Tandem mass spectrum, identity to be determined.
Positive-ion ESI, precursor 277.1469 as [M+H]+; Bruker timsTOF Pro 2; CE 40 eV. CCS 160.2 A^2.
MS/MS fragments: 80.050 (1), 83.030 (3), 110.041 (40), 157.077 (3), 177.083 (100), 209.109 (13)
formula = C14H17FN4O
smiles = COC1CC(c2ncc[nH]2)N(Cc2ccncc2F)C1
